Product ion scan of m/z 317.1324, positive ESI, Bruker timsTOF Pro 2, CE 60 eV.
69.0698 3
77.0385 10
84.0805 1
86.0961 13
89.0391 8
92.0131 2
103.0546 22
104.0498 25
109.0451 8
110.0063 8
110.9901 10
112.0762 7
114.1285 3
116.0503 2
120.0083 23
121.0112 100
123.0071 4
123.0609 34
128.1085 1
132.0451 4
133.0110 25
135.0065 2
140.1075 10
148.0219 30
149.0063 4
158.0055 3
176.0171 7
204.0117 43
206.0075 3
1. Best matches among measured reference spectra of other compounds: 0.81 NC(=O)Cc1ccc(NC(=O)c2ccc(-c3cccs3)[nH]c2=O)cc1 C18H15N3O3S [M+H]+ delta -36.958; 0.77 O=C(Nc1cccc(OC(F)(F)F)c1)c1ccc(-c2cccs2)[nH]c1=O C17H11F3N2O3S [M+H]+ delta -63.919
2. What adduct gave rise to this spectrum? [M+H]+
3. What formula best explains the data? C17H20N2O2S
4. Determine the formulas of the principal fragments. 204.0117 C10H6NO2S+; 176.0171 C9H6NOS+; 148.0219 C8H6NS+; 140.1075 C8H14NO+; 120.0083 C6H2NO2+; 104.0498 C7H6N+; 86.0961 C5H12N+; 77.0385 C6H5+
5. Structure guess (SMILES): CCC1CCCCN1C(=O)c1ccc(-c2cccs2)[nH]c1=O
